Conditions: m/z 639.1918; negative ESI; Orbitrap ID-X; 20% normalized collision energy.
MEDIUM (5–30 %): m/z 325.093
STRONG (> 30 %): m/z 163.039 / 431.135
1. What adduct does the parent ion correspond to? [M+HCOO]-
2. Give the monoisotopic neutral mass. 594.1949
3. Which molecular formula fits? C28H34O14
4. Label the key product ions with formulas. 431.135 C22H23O9-; 325.093 C15H17O8-; 163.039 C9H7O3-
5. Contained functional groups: ester, alcohol, glycoside, benzene ring
6. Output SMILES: O=C(C=Cc1ccc(OC2OC(CO)C(O)C(O)C2O)cc1)OCc1ccc(OC2OC(CO)C(O)C(O)C2O)cc1
7. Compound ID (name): Shancigusin I
